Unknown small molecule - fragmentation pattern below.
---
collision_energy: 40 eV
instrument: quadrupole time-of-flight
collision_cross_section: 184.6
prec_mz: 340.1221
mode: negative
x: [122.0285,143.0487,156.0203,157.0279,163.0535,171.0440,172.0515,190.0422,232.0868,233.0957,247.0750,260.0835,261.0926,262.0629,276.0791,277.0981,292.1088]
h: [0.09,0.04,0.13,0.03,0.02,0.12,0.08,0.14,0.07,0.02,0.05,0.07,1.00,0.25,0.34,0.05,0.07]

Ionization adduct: [M-H]-
Calc. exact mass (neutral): 341.1288
What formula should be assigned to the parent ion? C17H15FN5O2-
Molecular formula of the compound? C17H16FN5O2
RDBE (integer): 12
Functional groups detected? amide, methoxy, benzene ring, aryl fluoride
Give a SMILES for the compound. COCc1cccc(C(=O)Nc2cc(-n3nnnc3C)ccc2F)c1
